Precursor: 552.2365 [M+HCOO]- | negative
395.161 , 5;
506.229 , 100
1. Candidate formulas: C29H29N7O2 (0.0 ppm), C23H35Cl2N9 (-1.9 ppm), C18H31F6N7O3 (-1.9 ppm), C34H34FNS (-2.6 ppm), C18H39F2N5O5S2 (+4.4 ppm); 117 CHNOPSFCl formulas within 5 ppm
2. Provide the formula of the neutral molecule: C29H29N7O2
3. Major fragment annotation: 506.229 C29H28N7O2-; 395.161 C23H19N6O-
4. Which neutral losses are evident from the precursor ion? CH2O2 (formic acid from the adduct) to 506.229
5. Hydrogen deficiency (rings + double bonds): 19
6. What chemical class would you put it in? Benzenoids > Benzene and substituted derivatives > Anilides
7. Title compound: JNK-IN-8
8. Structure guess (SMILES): Cc1cc(NC(=O)c2cccc(NC(=O)C=CCN(C)C)c2)ccc1Nc1nccc(-c2cccnc2)n1
9. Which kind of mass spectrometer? Orbitrap ID-X
10. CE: 20% (normalized)
